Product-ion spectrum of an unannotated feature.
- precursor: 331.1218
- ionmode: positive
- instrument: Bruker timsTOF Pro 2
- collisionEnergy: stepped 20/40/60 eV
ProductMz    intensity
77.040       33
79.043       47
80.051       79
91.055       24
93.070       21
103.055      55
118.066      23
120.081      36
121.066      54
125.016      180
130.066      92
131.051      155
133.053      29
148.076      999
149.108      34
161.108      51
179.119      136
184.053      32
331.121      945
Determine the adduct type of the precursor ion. [M+H]+
Peak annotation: 148.076 C9H10NO+; 131.051 C9H7O+; 125.016 C7H6Cl+
Label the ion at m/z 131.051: C9H7O+
Determine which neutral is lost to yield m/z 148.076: C9H10ClNO
Which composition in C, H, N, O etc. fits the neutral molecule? C18H19ClN2O2
Structure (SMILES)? CN(C(=O)Cc1ccccc1Cl)C1CCOC1c1cccnc1
